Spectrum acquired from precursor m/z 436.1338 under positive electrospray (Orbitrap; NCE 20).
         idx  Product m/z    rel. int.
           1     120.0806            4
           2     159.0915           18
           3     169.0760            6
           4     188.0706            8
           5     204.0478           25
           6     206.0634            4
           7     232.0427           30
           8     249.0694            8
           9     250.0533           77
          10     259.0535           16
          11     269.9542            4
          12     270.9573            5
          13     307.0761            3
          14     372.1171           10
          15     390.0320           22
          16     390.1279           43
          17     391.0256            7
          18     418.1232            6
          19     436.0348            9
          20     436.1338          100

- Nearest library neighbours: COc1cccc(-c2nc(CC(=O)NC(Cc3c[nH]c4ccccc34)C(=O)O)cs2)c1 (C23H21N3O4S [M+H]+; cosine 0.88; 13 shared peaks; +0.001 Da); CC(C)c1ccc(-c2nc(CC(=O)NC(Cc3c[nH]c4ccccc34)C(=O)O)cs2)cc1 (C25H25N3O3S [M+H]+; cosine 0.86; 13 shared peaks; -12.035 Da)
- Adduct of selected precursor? [M+H]+
- Assigned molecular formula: C23H21N3O4S
- Annotate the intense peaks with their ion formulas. 390.1279 C22H20N3O2S+; 232.0427 C12H10NO2S+; 204.0478 C11H10NOS+
- Structural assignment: COc1ccc(-c2nc(CC(=O)NC(Cc3c[nH]c4ccccc34)C(=O)O)cs2)cc1
